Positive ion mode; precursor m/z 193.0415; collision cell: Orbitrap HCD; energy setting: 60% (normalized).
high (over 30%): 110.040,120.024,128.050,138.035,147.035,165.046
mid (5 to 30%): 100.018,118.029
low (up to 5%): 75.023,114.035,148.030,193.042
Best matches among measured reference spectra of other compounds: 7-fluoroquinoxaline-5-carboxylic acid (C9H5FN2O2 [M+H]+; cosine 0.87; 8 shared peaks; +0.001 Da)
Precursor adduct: [M+H]+
Suggest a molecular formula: C9H5FN2O2
Connectivity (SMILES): O=C(O)c1ccnc2cc(F)cnc12
